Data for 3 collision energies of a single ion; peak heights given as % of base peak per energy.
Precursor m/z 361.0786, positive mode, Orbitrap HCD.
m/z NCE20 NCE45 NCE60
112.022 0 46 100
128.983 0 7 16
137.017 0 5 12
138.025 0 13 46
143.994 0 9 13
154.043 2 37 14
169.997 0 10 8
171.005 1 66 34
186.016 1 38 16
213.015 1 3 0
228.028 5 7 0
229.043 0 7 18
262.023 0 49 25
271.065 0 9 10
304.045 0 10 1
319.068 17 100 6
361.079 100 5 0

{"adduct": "[M+H]+", "fragments": "319.068 C14H15N4OS2+; 138.025 C6H6N2S+; 137.017 C6H5N2S+", "formula": "C16H16N4O2S2", "smiles": "COc1ccccc1Nc1nc(-c2sc(NC(C)=O)nc2C)cs1"}
